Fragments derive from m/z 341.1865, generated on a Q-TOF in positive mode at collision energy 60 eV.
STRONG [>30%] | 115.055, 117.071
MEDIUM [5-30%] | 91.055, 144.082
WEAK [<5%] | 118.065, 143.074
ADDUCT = [M+H]+
NEUTRAL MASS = 340.1787
PRECURSOR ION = C20H25N2O3+
FRAGMENTS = 117.071 C9H9+; 115.055 C9H7+; 91.055 C7H7+
FORMULA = C20H24N2O3
RDBE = 10
GROUPS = carboxylic acid; tertiary amine; benzene ring; pyrrolidine
SMILES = Cc1ccc(-c2nc(CN3C(C(=O)O)CC4CCCCC43)co2)cc1
